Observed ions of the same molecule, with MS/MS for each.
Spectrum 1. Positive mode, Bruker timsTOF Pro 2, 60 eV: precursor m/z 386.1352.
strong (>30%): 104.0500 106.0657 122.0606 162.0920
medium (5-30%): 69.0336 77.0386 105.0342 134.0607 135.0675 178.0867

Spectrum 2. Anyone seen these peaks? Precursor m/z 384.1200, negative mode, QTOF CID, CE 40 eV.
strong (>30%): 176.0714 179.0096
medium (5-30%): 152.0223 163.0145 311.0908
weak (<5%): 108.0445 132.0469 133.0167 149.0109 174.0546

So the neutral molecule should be 385.1279 from 386.1352 as [M+H]+, 385.1273 from 384.1200 as [M-H]-.
Question: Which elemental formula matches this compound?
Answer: C19H19N3O6
Question: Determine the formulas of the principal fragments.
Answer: from the [M+H]+ precursor, 178.0867 C10H12NO2+; 162.0920 C10H12NO+; 122.0606 C7H8NO+; 106.0657 C7H8N+; 104.0500 C7H6N+
Question: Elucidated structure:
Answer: c1c([N+](=O)[O-])ccc(OC)c1NC(=O)COc1cccc(N2CCCC2=O)c1
Question: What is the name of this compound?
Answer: N-(2-methoxy-5-nitrophenyl)-2-[3-(2-oxopyrrolidin-1-yl)phenoxy]acetamide
